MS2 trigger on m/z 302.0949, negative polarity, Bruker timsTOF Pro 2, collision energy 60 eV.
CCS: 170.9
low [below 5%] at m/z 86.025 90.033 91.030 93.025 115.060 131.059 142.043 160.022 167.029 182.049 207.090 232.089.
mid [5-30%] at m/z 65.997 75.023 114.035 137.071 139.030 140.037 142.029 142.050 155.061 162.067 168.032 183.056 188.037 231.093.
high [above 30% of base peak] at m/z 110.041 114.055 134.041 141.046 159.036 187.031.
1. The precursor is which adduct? [M-H]-
2. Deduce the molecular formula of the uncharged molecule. C15H14FN3O3
3. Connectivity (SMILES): O=C(O)C1CCCN1C(=O)c1cnn(-c2ccccc2F)c1
